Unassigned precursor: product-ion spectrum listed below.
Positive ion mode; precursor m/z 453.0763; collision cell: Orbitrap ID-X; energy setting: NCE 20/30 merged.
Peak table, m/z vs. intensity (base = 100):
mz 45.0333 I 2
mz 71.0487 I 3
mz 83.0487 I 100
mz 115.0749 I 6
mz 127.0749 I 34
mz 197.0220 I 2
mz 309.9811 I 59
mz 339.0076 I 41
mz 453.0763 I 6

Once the [M+H]+ adduct is accounted for, M = 453.0763 - 1.0073 = 452.0690 Da.
Taking C17H19F3N2O5S2 from the 199 candidates at 5 ppm (+0.6 ppm error, RDBE 8).
Major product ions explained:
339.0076 C11H10F3N2O3S2+, loss of C6H10O2
309.9811 C10H7F3NO3S2+, loss of C7H13NO2
127.0749 C7H11O2+, loss of C10H9F3N2O3S2
115.0749 C6H11O2+, loss of C11H9F3N2O3S2
83.0487 C5H7O+, loss of C12H13F3N2O4S2
71.0487 C4H7O+, loss of C13H13F3N2O4S2
Candidate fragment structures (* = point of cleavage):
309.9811 *S(=O)(=O)c1c(C)sc(C)c1-c1cc(C(F)(F)F)on1
127.0749 *CCC1(CC*)OCCO1
This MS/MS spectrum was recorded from c1(-c2c(C)sc(C)c2S(=O)(=O)N2CCC3(CC2)OCCO3)cc(C(F)(F)F)on1, which has the formula C17H19F3N2O5S2.
Classification: Azaspirodecane derivatives
